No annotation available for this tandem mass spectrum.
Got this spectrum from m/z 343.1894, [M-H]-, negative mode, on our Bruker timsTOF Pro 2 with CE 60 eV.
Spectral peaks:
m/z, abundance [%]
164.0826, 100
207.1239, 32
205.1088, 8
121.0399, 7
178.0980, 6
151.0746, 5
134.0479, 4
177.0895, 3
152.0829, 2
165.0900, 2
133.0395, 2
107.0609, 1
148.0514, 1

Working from [M-H]-: M = 343.1894 + 1.0073 = 344.1967 Da.
Taking C17H24N6O2 from the 39 candidates at 10 ppm (+1.8 ppm error, RDBE 9).
MS2 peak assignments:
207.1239 C10H15N4O-, loss of C7H8N2O
205.1088 C10H13N4O-, loss of C7H10N2O
178.0980 C9H12N3O-, loss of C8H11N3O
164.0826 C8H10N3O-, loss of C9H13N3O
121.0399 C6H5N2O-, loss of C11H18N4O
Note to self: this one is c1(N(C)C)nc(O)cc(C2CCN(C(=O)Cn3nc(C)cc3C)C2)n1, C17H24N6O2.
